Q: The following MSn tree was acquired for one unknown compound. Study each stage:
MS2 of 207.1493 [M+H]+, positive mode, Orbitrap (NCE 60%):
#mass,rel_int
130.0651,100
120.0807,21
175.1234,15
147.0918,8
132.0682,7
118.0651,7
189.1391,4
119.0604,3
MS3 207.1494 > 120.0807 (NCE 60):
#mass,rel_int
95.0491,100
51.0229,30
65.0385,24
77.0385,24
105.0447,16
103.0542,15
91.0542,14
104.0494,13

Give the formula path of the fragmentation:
C12H19N2O+ -(C4H9NO)-> C8H10N+
{"formula": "C12H18N2O", "class": "Benzenoids > Benzene and substituted derivatives > Toluenes", "smiles": "CCCCc1ccc(N=CNO)c(C)c1"}
